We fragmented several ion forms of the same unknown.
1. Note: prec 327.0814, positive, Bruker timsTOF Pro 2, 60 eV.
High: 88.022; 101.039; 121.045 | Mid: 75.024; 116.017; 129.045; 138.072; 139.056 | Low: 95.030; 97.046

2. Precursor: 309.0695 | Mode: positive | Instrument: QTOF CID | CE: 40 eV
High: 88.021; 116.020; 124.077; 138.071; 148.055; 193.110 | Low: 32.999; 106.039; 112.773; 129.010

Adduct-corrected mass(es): 326.0741 from 327.0814 as [M+H]+, 326.0728 from 309.0695 as [M+H-H2O]+.
formula	C14H15FN2O4S
fragments	from the [M+H-H2O]+ precursor, 148.055 C9H7FN+, 138.071 C8H9FN+, 88.021 C3H6NS+
name	2-(4-fluorophenyl)-2-[2-(4-oxo-1,3-thiazolidin-3-yl)acetamido]propanoic acid
smiles	CC(NC(=O)CN1CSCC1=O)(C(=O)O)c1ccc(F)cc1
